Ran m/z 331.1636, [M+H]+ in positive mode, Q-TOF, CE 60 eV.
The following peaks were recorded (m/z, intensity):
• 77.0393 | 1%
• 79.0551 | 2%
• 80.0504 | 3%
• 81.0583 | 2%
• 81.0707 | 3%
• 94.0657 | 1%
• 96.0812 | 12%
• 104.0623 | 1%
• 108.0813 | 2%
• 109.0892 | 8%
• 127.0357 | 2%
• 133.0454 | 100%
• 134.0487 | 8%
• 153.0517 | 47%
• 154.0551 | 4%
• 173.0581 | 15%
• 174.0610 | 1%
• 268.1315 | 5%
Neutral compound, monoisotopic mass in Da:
330.1555
Annotate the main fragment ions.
268.1315 C15H17F3N+, 173.0581 C9H8F3+, 109.0892 C7H11N+, 96.0812 C6H10N+
Interpret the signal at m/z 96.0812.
C6H10N+
Molecular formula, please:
C16H21F3N2O2
In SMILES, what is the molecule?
C1CCN(CCc2cccc(C(F)(F)F)c2)CC1(O)CC(N)=O
